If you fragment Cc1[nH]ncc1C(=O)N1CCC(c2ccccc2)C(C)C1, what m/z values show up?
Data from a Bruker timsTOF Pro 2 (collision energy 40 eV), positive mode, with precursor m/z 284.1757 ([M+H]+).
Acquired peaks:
strong (>30%): 109.0402
medium (5-30%): 117.0702 91.0543 176.1439 82.0296
weak (<5%): 115.0542
